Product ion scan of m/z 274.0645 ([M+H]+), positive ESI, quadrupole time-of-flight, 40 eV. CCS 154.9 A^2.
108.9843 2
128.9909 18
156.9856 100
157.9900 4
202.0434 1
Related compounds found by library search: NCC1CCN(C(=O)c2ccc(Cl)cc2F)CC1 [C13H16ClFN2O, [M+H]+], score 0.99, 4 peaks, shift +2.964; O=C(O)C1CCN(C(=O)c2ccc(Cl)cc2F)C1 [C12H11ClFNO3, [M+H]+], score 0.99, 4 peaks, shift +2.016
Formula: C12H13ClFNO3
Identify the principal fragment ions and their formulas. 156.9856 C7H3ClFO+, 128.9909 C6H3ClF+
Structure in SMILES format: CCN(CCC(=O)O)C(=O)c1cc(Cl)ccc1F
